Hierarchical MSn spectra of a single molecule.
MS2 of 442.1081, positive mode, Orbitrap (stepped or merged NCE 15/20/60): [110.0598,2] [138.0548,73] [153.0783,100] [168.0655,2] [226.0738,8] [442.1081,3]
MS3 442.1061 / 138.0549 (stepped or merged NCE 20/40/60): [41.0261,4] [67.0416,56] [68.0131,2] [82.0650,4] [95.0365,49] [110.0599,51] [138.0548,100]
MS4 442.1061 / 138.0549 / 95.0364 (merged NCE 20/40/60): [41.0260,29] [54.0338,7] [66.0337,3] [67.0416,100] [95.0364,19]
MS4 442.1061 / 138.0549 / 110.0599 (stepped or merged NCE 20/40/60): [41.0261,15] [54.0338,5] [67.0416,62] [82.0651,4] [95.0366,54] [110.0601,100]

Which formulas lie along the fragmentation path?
C21H20N3O6S+, minus C14H12N2O4S gives C7H8NO2+, minus C2H3O gives C5H5NO+
C21H20N3O6S+, minus C14H12N2O4S gives C7H8NO2+, minus CO gives C6H8NO+
{"adduct": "[M+H]+", "formula": "C21H19N3O6S", "smiles": "COc1ccc(OC)c(NS(=O)(=O)c2ccc3c(c2)C(=O)N(C)c2ncccc2O3)c1"}
